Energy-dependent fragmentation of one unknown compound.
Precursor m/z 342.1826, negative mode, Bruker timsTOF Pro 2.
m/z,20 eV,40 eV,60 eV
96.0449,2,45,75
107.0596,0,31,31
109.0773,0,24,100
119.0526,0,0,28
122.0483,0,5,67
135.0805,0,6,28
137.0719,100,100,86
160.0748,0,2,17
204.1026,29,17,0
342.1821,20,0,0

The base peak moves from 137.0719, C7H9N2O-, at the lowest energy to 109.0773, C6H9N2-, at the highest.
Question: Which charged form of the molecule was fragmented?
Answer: [M-H]-
Question: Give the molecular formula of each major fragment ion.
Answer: 204.1026 C12H14NO2-, 137.0719 C7H9N2O-, 135.0805 C9H11O-, 122.0483 C6H6N2O-, 119.0526 C8H7O-, 109.0773 C6H9N2-, 96.0449 C5H6NO-
Question: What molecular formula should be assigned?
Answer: C19H25N3O3
Question: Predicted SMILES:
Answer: Cc1n[nH]c(C)c1C1COCCN1C(=O)c1ccc(C(C)C)cc1O
